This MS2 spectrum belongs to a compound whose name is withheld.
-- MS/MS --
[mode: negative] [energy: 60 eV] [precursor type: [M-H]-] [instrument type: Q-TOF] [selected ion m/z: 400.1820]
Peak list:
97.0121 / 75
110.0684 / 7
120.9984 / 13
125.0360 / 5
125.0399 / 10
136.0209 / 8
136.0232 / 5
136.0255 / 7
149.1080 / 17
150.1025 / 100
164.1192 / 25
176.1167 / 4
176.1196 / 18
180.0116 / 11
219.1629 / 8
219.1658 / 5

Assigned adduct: [M-H]-. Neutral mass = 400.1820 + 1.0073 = 401.1893 Da.
Elemental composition C20H27N5O2S (+1.8 ppm, RDBE 10), picked from 83 formulas within 10 ppm.
Reading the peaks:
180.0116 C8H6NO2S-, loss of C12H20N4
176.1196 C10H14N3-, loss of C10H12N2O2S
164.1192 C9H14N3-, loss of C11H12N2O2S
150.1025 C8H12N3-, loss of C12H14N2O2S
149.1080 C9H13N2-, loss of C11H13N3O2S
120.9984 C6H3NS-, loss of C14H23N4O2
97.0121 C5H5S-, loss of C15H21N5O2
Product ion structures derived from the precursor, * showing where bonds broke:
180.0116 *C(=O)CNC(=O)c1ccc(C)s1
150.1025 *N(*)c1cc(C)nc(C(C)C)n1
97.0121 *c1ccc(C)s1
ID: N(CC(=O)N1CCN(c2cc(C)nc(C(C)C)n2)CC1)C(=O)c1ccc(C)s1  FORMULA: C20H27N5O2S
